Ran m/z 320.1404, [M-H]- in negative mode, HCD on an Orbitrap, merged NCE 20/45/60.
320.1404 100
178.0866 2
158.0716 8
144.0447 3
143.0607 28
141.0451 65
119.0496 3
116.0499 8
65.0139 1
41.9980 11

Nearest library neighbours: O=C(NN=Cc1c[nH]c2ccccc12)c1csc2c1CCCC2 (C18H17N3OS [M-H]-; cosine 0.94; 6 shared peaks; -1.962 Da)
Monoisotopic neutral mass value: 321.1477
Which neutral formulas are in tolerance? C19H19N3O2 (-0.2 ppm), C11H21ClFN7O (-1.1 ppm), C9H17F2N9O2 (+1.1 ppm), C14H19F4N3O (+3.9 ppm); 17 CHNOPSFCl formulas within 5 ppm
Formula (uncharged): C19H19N3O2
Annotated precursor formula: C19H18N3O2-
Functional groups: amide, methoxy, benzene ring, indole
Proposed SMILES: COc1ccc(CCC(=O)NN=Cc2c[nH]c3ccccc23)cc1
